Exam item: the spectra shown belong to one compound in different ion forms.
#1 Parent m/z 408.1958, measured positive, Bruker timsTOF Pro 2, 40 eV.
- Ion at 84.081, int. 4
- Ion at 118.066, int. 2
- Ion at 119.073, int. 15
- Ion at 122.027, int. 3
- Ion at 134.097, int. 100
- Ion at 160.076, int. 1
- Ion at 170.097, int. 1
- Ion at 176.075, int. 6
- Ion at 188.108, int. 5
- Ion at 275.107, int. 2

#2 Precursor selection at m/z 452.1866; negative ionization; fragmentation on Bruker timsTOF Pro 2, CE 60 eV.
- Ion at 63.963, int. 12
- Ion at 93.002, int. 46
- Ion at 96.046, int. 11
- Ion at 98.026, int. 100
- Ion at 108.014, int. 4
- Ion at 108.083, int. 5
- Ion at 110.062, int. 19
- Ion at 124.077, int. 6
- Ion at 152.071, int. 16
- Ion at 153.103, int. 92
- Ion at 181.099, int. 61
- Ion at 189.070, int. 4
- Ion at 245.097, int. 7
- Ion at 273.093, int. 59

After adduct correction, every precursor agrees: 407.1885 from 408.1958 as [M+H]+, 407.1884 from 452.1866 as [M+HCOO]-.
Formula	C20H29N3O4S
Fragments	from the [M+H]+ precursor, 188.108 C12H14NO+; 176.075 C7H14NO2S+; 134.097 C9H12N+; 119.073 C8H9N+; 84.081 C5H10N+
Smiles	CCc1ccccc1N1CC(C(=O)NC2CCN(S(=O)(=O)CC)CC2)CC1=O
Name	N-[1-(ethanesulfonyl)piperidin-4-yl]-1-(2-ethylphenyl)-5-oxopyrrolidine-3-carboxamide
